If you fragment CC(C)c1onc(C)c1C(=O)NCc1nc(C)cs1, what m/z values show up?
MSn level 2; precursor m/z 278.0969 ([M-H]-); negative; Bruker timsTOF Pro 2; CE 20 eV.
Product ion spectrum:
strong (>30%): 179.083 278.096
medium (5-30%): 98.008 124.075 179.079
CCS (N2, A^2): 168.3
